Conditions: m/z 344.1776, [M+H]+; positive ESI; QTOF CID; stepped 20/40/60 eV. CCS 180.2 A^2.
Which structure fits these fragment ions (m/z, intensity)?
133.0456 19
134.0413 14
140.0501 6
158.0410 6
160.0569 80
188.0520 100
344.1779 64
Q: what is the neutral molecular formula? C19H22FN3O2. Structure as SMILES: CCCN1CC(CNC(=O)c2cc3ccc(F)cc3nc2C)CC1=O.
